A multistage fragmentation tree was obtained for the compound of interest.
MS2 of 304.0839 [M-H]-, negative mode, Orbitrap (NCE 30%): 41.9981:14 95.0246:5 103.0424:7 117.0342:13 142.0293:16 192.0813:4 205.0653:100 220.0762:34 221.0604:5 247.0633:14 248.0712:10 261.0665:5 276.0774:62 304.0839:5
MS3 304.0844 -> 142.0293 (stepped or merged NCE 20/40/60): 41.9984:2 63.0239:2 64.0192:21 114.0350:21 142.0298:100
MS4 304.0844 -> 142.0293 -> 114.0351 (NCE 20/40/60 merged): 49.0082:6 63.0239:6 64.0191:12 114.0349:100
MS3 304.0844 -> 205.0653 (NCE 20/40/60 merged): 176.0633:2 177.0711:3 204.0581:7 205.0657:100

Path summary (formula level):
C16H10N5O2- -(C7H6N4O)-> C9H4NO- -(CO)-> C8H4N-
Molecular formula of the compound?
C16H11N5O2
Assigned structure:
O=C(Nc1cccc(-c2nn[nH]n2)c1)c1cc2ccccc2o1
